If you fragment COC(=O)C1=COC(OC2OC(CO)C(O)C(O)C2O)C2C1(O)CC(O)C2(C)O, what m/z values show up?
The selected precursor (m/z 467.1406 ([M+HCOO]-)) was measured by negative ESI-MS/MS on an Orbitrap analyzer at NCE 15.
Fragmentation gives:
#m/z (Th) | abundance | Ion
89.0244 | 18 | C3H5O3-
119.0350 | 12 | C4H7O4-
143.0350 | 7 | C6H7O4-
161.0455 | 16 | C6H9O5-
179.0559 | 100 | C6H11O6-
223.0605 | 22 | C11H11O5-
241.0709 | 16 | C11H13O6-
265.0706 | 7 | C13H13O6-
385.1116 | 35 | C17H21O10-
403.1223 | 19 | C17H23O11-
421.1328 | 8 | C17H25O12-
467.1382 | 7 | 
